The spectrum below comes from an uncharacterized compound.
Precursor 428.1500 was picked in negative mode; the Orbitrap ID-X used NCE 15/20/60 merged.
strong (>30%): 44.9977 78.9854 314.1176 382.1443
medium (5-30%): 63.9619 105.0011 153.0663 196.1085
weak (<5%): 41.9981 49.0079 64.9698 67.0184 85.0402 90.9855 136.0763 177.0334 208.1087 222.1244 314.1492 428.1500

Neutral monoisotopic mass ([M+HCOO]-): 428.1500 - 44.9982 = 383.1518 Da
Mass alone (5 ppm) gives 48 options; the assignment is C17H25N3O5S, error +0.8 ppm, RDBE 7.
Breaking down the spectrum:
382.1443 C17H24N3O5S-, loss of formic acid from the adduct (CH2O2)
314.1176 C13H20N3O4S-, loss of C5H6O3
153.0663 C7H9N2O2-, loss of C11H17NO5S
78.9854 CH3O2S-, loss of C17H23N3O5
63.9619 O2S-, loss of C18H26N3O5
Formula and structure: C17H25N3O5S; O=C(c1ccco1)N1CCCCC1C(=O)NCCN1CCS(=O)(=O)CC1
